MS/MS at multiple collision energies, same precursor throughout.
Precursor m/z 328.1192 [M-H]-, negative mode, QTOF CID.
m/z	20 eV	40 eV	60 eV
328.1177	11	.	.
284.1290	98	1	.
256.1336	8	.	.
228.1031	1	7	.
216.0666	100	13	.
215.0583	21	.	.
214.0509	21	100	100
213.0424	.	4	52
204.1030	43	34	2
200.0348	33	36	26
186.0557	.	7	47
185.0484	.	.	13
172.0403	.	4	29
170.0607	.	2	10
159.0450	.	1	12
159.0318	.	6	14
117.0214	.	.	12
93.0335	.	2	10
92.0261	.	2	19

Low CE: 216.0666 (C12H10NO3-) most intense. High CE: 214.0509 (C12H8NO3-) most intense.
fragments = 284.1290 C17H18NO3-; 216.0666 C12H10NO3-; 215.0583 C12H9NO3-; 214.0509 C12H8NO3-; 213.0424 C12H7NO3-; 204.1030 C12H14NO2-; 186.0557 C11H8NO2-; 185.0484 C11H7NO2-
formula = C18H19NO5
smiles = O=C(NCc1ccc(C(=O)O)o1)c1cccc(OC2CCCC2)c1
